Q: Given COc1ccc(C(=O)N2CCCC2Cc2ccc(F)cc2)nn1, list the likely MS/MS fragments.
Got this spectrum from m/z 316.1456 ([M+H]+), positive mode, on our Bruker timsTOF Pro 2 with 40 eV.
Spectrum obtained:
81.0456	94
82.0296	57
83.0275	54
109.0436	999
115.0547	32
123.0603	34
135.0612	176
136.0511	21
137.0352	765
148.0687	25
154.0620	22
155.0460	30
163.0927	45
166.0615	112
189.0903	23
270.1044	22
